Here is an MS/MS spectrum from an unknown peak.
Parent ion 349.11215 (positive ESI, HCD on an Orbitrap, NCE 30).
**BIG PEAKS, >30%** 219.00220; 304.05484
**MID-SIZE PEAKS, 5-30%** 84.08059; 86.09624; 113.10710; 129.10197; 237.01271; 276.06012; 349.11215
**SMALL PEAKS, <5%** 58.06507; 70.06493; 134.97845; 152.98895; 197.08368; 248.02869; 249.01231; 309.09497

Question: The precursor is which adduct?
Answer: [M+H]+
Question: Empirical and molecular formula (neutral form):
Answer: C16H17FN4O2S
Question: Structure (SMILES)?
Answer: N(C)(C)CCCN(C(=O)c1ccno1)c1nc2ccc(F)cc2s1
